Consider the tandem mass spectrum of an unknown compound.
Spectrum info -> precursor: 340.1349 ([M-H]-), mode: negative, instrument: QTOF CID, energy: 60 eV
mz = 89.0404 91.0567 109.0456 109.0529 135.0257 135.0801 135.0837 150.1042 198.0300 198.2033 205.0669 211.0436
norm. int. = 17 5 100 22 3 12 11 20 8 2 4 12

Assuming [M-H]-, subtracting the adduct gives 340.1349 + 1.0073 = 341.1422 Da for the neutral.
Formula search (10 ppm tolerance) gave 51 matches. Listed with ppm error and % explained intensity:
C15H21ClFN5O +0.9 ppm, 99%
C14H21FN5O2P +1.4 ppm, 95%
C20H20FNO3 -1.6 ppm, 99%
C13H17F2N7O2 +2.9 ppm, 95%
C13H25F2N3OS2 +4.3 ppm, 98%
Parsimony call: C20H20FNO3 (-1.6 ppm, RDBE 11) beats C15H21ClFN5O, which covers the fragments equally but needs more heteroatom kinds.
Breaking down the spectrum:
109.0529 C6H7NO-, loss of C14H12FO2
109.0456 C7H6F-, loss of C13H13NO3
Fragment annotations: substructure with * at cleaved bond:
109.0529 *CC1(NC(*)=O)CCC1
109.0456 *Cc1cccc(F)c1
The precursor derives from 2-[3-({1-[(3-fluorophenyl)methyl]cyclobutyl}carbamoyl)phenyl]acetic acid (C20H20FNO3), SMILES O=C(O)Cc1cccc(C(=O)NC2(Cc3cccc(F)c3)CCC2)c1.
